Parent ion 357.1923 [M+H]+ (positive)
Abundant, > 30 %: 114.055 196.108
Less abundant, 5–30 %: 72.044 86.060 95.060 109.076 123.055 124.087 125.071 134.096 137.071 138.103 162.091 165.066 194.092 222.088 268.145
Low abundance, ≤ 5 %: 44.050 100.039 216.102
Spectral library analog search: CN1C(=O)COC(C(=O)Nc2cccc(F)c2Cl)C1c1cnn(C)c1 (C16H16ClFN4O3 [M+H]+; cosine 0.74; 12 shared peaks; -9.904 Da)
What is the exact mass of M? 356.1848
Molecular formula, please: C19H24N4O3
Any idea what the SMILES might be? N1(C)C(=O)COC(C(=O)Nc2ccc(C)c(CC)c2)C1c1cnn(C)c1
MS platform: Orbitrap ID-X
Which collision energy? 30% (normalized)
